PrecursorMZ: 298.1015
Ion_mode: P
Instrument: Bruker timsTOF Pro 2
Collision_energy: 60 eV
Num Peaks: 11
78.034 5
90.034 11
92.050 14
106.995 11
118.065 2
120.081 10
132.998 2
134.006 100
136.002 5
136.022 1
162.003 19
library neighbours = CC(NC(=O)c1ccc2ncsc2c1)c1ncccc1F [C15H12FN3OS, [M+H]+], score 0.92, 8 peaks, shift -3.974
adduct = [M+H]+
formula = C16H15N3OS
fragments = 162.003 C8H4NOS+; 134.006 C7H4NS+; 92.050 C6H6N+
smiles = s1cnc2ccc(C(=O)NC(CC)c3ccccn3)cc12
